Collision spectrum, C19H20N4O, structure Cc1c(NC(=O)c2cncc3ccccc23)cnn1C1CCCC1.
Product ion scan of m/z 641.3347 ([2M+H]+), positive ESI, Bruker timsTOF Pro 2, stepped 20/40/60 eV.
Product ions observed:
321.1710 100
156.0433 14
253.1081 6
73.0648 6
